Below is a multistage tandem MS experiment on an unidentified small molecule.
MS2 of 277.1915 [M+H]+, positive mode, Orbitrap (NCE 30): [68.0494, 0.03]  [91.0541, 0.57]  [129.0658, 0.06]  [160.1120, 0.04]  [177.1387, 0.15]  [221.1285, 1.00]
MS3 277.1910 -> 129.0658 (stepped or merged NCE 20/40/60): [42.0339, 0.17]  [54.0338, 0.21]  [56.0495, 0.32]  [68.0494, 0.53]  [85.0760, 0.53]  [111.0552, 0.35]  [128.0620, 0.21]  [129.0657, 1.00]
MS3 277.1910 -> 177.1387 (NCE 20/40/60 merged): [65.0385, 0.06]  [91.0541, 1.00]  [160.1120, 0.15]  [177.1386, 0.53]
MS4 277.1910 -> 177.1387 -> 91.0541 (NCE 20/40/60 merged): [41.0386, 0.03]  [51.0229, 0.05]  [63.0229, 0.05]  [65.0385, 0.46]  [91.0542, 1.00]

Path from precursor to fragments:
C16H25N2O2+ -(C11H16)-> C5H9N2O2+
C16H25N2O2+ -(C5H8O2)-> C11H17N2+ -(C4H10N2)-> C7H7+
Formula	C16H24N2O2
Smiles	CC(C)(C)OC(=O)NC1CCN(Cc2ccccc2)C1
